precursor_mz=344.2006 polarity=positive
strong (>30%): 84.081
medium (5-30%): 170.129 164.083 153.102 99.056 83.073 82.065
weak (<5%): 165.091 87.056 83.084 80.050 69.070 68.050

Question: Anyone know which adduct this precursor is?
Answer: [M+H]+
Question: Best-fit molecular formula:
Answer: C16H29N3O3S
Question: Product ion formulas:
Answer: 170.129 C8H16N3O+, 153.102 C8H13N2O+, 84.081 C5H10N+, 83.073 C5H9N+, 82.065 C5H8N+
Question: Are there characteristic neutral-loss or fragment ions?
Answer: 84.081 = tetrahydropyridinium (piperidine type)
Question: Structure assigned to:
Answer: 1-{1-[(3-methylcyclohexyl)methanesulfonyl]piperidin-3-yl}imidazolidin-2-one
Question: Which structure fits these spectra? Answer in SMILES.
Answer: CC1CCCC(CS(=O)(=O)N2CCCC(N3CCNC3=O)C2)C1
Question: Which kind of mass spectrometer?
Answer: Bruker timsTOF Pro 2
Question: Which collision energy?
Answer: 60 eV
Question: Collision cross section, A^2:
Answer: 182.5
